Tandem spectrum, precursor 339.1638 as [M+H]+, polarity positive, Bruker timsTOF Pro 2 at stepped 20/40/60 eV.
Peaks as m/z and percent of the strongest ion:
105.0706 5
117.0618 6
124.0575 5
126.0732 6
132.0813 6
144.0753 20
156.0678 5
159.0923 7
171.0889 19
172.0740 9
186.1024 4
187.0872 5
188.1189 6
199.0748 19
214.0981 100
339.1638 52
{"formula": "C16H20F2N4O2", "name": "3-(2,2-difluoroethyl)-1-[1-(2,4-dimethylphenyl)-1H-pyrazol-4-yl]-3-(2-hydroxyethyl)urea", "smiles": "Cc1ccc(-n2cc(NC(=O)N(CCO)CC(F)F)cn2)c(C)c1"}
